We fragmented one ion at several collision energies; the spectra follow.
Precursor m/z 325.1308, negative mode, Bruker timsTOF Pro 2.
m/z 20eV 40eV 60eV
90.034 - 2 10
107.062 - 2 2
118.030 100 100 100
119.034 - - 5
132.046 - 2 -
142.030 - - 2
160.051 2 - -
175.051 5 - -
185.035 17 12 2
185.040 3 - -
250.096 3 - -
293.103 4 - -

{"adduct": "[M-H]-", "fragments": "185.035 C10H5N2O2-, 118.030 C7H4NO-", "formula": "C17H18N4O3", "smiles": "c1cccc(OCC(=O)N2CC(OC)CC2c2ncc[nH]2)c1C#N"}
